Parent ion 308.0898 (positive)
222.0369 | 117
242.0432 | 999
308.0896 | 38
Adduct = [M+H]+
Formula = C16H12F3NO2
Fragments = 242.0432 C11H7F3NO2+; 222.0369 C11H6F2NO2+
Smiles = C12C(=O)N(c3cccc(C(F)(F)F)c3)C(=O)C1C1C=CC2C1
Instrument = Bruker timsTOF Pro 2
Collision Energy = 20 eV
